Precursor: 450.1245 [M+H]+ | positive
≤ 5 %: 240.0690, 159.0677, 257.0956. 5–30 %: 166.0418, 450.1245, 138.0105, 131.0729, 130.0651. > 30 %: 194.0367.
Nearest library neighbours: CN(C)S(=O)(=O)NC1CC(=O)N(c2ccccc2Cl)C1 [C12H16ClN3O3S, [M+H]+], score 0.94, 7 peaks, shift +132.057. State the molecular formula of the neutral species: C21H24ClN3O4S. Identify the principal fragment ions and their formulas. 194.0367 C10H9ClNO+; 166.0418 C9H9ClN+; 138.0105 C7H5ClN+. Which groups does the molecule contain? amide, lactam, sulfonamide, benzene ring, aryl chloride. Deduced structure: CCN(CC)S(=O)(=O)c1ccc(C(=O)NC2CC(=O)N(c3ccc(Cl)cc3)C2)cc1. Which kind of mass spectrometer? Orbitrap ID-X. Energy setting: stepped or merged NCE 20/30/60.
